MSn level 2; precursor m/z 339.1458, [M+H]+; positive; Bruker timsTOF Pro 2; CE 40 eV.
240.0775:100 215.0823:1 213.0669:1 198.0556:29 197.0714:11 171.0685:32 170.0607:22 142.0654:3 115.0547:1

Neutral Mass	338.1379
Formula	C18H18N4O3
Name	N-(2-{5-[3-(pyridin-4-yloxy)phenyl]-1,2,4-oxadiazol-3-yl}propan-2-yl)acetamide
Smiles	O(c1ccncc1)c1cccc(-c2nc(C(C)(C)NC(C)=O)no2)c1
